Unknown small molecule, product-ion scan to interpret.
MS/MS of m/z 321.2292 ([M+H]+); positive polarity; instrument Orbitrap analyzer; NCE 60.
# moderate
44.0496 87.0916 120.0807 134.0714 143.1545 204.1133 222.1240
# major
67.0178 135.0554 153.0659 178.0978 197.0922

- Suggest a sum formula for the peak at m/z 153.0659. C7H9N2O2+
- Neutral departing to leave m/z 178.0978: C8H17NO
- Formula: C17H28N4O2
- Note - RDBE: 6
- Canonical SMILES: CC(C)CN1CCN(C(=O)c2n[nH]c3c2CC(C)OC3C)CC1
